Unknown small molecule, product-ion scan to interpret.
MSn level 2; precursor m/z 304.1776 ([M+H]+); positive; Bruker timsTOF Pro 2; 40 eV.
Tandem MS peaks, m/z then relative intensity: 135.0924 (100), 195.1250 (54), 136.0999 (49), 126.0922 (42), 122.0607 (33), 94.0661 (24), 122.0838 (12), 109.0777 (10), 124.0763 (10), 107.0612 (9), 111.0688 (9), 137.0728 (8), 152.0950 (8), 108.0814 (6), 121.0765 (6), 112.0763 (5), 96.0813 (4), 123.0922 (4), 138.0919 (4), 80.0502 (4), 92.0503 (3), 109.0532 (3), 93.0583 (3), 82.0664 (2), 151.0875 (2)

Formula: C15H21N5O2
Groups: methoxy, tertiary amine, pyrrolidine
Smiles: COC1CN(Cc2ncc(C3CC3)o2)CC1c1cn(C)nn1
Name: 4-[(3S,4S)-1-[(5-cyclopropyl-1,3-oxazol-2-yl)methyl]-4-methoxypyrrolidin-3-yl]-1-methyl-1H-1,2,3-triazole
